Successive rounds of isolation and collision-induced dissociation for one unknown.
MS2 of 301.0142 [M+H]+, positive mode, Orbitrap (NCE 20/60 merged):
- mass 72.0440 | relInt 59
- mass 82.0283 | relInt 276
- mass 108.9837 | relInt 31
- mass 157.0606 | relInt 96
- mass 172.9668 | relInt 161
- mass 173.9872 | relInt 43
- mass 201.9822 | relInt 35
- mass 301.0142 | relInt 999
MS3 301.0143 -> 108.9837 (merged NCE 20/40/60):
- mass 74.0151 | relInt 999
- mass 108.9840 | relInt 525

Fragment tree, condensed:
C12H11Cl2N2O3+ -(C6H9ClN2O3)-> C6H2Cl+
Formula: C12H10Cl2N2O3. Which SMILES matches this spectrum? Cn1c(Oc2ccc(Cl)c(Cl)c2)cc(=O)n(C)c1=O.
